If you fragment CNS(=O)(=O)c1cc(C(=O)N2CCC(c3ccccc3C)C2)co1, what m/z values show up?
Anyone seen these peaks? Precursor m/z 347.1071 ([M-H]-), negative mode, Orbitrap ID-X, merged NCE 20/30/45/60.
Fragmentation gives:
pic 41.9981 / 7 = CNO-
pic 64.9698 / 7 = HO2S-
pic 65.0028 / 16 = C4HO-
pic 67.0184 / 18 = C4H3O-
pic 68.9977 / 17
pic 77.9649 / 4 = NO2S-
pic 80.0136 / 4 = C4H2NO-
pic 108.0450 / 14 = C6H6NO-
pic 109.0165 / 5 = C5H3NO2-
pic 110.0242 / 4 = C5H4NO2-
pic 110.0402 / 4
pic 136.0398 / 24 = C7H6NO2-
pic 174.0026 / 7
pic 228.1030 / 16 = C14H14NO2-
pic 254.1188 / 20 = C16H16NO2-
pic 268.1221 / 16
pic 347.1073 / 100 = C17H19N2O4S-
